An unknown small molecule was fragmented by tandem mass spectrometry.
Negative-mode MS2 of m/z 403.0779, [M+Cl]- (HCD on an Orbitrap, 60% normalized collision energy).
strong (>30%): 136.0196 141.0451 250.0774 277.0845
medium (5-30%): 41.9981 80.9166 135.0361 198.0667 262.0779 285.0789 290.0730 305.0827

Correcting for [M+Cl]-, the parent compound comes out at 403.0779 - 34.9694 = 368.1085 Da.
68 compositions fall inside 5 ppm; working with C19H14F2N4O2 (0.0 ppm; RDBE 14).
Peak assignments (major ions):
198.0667 C11H8N3O-, loss of C8H6ClF2NO
141.0451 C9H5N2-, loss of C10H9ClF2N2O2
136.0196 C10H2N-, loss of C9H12ClF2N3O2
41.9981 CNO-, loss of C18H14ClF2N3O; cyanate
The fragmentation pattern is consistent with Cc1nnc(-c2cc3ccccc3n2CC(=O)Nc2ccc(F)cc2F)o1, formula C19H14F2N4O2.
